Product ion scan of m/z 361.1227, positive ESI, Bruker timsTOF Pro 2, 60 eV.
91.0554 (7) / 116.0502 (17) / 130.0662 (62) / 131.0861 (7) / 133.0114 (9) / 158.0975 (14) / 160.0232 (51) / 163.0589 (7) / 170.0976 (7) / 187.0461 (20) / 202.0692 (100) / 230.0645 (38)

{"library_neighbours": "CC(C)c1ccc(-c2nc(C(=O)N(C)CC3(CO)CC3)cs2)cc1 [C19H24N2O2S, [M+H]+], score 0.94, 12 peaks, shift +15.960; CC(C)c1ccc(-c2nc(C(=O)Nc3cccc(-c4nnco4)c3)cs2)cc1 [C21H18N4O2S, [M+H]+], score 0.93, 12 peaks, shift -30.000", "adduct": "[M+H]+", "candidate_formulas": "C18H20N2O4S (+2.9 ppm), C14H26ClFO5S (-5.4 ppm), C12H25ClN2O6S (+9.0 ppm); 106 CHNOPSFCl formulas within 10 ppm", "formula": "C18H20N2O4S", "precursor_ion": "C18H21N2O4S+", "rdbe": "10", "groups": "carboxylic acid, amide, benzene ring, morpholine, thiazole", "smiles": "CC(C)c1ccc(-c2nc(C(=O)N3CCOCC3C(=O)O)cs2)cc1"}
